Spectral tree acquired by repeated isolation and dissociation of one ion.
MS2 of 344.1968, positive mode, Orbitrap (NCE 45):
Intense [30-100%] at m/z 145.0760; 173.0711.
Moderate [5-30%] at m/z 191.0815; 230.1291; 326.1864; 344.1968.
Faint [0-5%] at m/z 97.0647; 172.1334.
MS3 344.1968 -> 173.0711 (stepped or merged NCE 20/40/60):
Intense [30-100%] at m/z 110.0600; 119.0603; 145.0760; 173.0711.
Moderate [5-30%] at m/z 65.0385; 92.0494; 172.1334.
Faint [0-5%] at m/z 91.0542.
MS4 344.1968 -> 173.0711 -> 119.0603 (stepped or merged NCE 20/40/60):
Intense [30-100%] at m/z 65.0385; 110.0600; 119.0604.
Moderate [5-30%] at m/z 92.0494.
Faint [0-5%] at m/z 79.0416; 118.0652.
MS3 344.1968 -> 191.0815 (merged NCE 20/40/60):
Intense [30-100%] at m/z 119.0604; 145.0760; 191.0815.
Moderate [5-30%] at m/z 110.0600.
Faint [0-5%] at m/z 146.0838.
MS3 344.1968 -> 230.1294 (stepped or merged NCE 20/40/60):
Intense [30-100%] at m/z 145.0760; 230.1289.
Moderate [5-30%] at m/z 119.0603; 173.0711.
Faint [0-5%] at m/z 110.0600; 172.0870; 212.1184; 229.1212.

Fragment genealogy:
C19H26N3O3+ -(C9H17NO2)-> C10H9N2O+ -(C3H2O)-> C7H7N2+
C19H26N3O3+ -(C6H10O2)-> C13H16N3O+
ADDUCT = [M+H]+
FORMULA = C19H25N3O3
SMILES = Cc1cccn2cc(CC(=O)N3CC(C)OC4(CCOCC4)C3)nc12
